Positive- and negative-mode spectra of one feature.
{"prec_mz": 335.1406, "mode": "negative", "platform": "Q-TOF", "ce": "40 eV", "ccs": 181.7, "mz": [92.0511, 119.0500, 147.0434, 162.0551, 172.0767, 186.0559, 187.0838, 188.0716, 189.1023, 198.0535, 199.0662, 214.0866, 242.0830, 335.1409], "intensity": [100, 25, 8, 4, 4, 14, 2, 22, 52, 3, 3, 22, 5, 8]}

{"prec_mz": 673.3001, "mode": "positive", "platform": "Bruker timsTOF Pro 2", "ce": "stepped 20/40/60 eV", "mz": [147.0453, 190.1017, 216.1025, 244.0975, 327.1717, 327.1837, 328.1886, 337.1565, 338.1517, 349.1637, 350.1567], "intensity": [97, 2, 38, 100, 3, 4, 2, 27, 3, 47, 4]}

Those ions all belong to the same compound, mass 336.1479 from 335.1406 as [M-H]-; 336.1464 from 673.3001 as [2M+H]+.
Question: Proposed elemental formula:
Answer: C20H20N2O3
Question: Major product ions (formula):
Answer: from the [2M+H]+ precursor, 337.1565 C20H21N2O3+, 244.0975 C14H14NO3+, 216.1025 C13H14NO2+, 147.0453 C9H7O2+
Question: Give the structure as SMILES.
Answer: O=C(Nc1ccccc1)C1CCCN1C(=O)c1ccc2c(c1)CCO2
